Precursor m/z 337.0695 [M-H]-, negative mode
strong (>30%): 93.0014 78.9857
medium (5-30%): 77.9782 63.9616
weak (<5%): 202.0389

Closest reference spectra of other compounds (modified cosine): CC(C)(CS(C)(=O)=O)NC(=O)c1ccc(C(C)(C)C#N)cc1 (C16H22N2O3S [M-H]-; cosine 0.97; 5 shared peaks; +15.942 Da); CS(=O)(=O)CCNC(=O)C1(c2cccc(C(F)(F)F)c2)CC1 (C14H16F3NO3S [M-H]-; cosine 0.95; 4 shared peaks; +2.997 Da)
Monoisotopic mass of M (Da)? 338.0759
Formulas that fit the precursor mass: C15H18N2O3S2 (+2.6 ppm), C12H20ClN2O5P (-9.1 ppm), C13H17F3N2OS2 (+9.9 ppm); 107 CHNOPSFCl formulas within 10 ppm
So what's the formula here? C15H18N2O3S2
Ion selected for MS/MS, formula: C15H17N2O3S2-
Identify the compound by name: N-(1-methanesulfonylpropan-2-yl)-3-(2-methyl-1,3-thiazol-4-yl)benzamide
Structure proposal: C(C(C)NC(=O)c1cccc(-c2csc(C)n2)c1)S(C)(=O)=O
Instrument: Bruker timsTOF Pro 2
Which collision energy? 40 eV
CCS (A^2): 189.6
